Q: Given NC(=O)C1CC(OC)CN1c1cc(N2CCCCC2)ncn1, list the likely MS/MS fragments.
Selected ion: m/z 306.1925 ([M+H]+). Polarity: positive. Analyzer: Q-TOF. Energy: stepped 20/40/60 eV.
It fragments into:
119.054:4; 146.072:4 "C8H8N3+"; 148.076:5; 161.083:13 "C8H9N4+"; 191.130:4 "C10H15N4+"; 203.130:5 "C11H15N4+"; 204.137:8; 229.145:50 "C13H17N4+";
231.153:4; 261.171:54 "C14H21N4O+"; 289.166:21 "C15H21N4O2+"; 306.193:100 "C15H24N5O2+"
Collision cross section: 174.2
